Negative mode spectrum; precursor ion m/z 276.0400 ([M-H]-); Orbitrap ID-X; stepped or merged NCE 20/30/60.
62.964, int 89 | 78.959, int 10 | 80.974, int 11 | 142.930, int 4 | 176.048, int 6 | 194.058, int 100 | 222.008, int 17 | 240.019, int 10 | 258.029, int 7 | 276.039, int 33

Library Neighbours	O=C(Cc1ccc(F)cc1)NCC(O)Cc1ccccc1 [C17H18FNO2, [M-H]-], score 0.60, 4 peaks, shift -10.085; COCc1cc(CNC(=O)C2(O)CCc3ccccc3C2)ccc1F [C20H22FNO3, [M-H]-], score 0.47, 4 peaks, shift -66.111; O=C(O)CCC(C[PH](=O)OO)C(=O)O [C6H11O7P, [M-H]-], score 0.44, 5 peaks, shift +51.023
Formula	C6H17NO7P2
Diagnostic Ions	78.959 = metaphosphate
Smiles	NCCCCCC(O)(P(=O)(O)O)P(=O)(O)O
Name	Neridronic acid
